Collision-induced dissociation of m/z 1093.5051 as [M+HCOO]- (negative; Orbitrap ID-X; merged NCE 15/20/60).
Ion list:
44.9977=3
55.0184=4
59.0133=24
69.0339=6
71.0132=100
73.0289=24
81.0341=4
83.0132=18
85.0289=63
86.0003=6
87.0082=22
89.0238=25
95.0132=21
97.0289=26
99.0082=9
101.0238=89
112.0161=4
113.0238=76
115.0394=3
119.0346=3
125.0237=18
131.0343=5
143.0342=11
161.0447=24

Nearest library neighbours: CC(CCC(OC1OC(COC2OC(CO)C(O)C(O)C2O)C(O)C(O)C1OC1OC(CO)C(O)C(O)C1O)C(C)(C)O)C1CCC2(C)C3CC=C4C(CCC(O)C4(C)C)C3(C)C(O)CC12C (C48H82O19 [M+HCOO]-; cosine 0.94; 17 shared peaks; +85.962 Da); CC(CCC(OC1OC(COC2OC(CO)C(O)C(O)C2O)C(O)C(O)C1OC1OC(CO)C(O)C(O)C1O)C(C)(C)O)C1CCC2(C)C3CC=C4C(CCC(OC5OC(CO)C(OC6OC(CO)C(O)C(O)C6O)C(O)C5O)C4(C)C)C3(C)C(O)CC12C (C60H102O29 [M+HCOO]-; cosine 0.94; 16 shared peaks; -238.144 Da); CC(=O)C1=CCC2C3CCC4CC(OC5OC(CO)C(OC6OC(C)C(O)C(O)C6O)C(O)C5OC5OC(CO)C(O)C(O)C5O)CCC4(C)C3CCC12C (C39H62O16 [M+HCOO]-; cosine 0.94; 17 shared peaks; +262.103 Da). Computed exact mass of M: 1048.5090. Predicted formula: C50H80O23. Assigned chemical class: Lipids and lipid-like molecules > Steroids and steroid derivatives. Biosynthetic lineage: Terpenoids; Steroids. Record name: Terrestrosin D. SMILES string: CC1CCC2(OC1)OC1CC3C4CCC5CC(OC6OC(CO)C(OC7OC(CO)C(O)C(OC8OCC(O)C(O)C8O)C7OC7OC(CO)C(O)C(O)C7O)C(O)C6O)CCC5(C)C4CC(=O)C3(C)C1C2C. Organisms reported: Tribulus terrestris, Chlorophytum malayense, among others.
